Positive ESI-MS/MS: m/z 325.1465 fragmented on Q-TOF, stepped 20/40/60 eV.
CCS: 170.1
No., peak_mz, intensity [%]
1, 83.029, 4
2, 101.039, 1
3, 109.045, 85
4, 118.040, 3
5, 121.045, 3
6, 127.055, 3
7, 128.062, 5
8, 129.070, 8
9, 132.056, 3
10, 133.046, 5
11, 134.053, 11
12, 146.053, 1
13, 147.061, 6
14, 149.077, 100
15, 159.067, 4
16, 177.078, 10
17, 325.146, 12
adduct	[M+H]+
formula	C18H17FN4O
diagnostic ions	109.045 = fluorobenzyl
smiles	CN(C(=O)c1nccn2ccnc12)C(c1ccc(F)cc1)C1CC1
